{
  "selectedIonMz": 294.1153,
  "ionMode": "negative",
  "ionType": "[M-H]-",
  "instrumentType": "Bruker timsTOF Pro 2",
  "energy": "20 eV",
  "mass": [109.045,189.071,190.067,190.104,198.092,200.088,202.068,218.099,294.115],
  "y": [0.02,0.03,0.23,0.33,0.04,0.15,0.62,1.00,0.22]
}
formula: C15H18FNO4
groups: carboxylic acid; amide; methoxy; benzene ring; pyrrolidine; aryl fluoride
smiles: O=C(c1cccc(F)c1C)N1CCCC1(COC)C(=O)O
name: 1-(3-fluoro-2-methylbenzoyl)-2-(methoxymethyl)pyrrolidine-2-carboxylic acid
